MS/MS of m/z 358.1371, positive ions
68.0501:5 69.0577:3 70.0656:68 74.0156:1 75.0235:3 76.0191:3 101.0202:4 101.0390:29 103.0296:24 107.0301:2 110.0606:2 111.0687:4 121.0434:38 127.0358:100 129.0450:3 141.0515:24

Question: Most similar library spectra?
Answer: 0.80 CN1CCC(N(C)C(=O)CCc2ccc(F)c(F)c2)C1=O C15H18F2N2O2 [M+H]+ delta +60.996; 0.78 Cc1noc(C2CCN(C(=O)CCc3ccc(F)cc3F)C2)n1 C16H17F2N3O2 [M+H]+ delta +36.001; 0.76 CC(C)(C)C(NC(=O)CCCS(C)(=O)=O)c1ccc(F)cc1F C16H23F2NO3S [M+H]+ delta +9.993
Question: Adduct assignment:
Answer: [M+H]+
Question: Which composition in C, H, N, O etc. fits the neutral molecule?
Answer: C19H17F2N3O2
Question: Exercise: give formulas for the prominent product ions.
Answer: 141.0515 C8H7F2+, 127.0358 C7H5F2+, 121.0434 C8H6F+, 111.0687 C6H9NO+, 103.0296 C6H3N2+, 101.0390 C8H5+, 70.0656 C4H8N+, 68.0501 C4H6N+
Question: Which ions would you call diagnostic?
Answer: 70.0656 = pyrrolinium (proline/pyrrolidine immonium)
Question: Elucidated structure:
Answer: N#Cc1ccc(OC2CCN(C(=O)CCc3ccc(F)cc3F)C2)nc1
Question: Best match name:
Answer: 6-({1-[3-(2,4-difluorophenyl)propanoyl]pyrrolidin-3-yl}oxy)pyridine-3-carbonitrile
Question: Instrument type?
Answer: Bruker timsTOF Pro 2
Question: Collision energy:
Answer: 60 eV
Question: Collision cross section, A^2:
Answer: 186.3
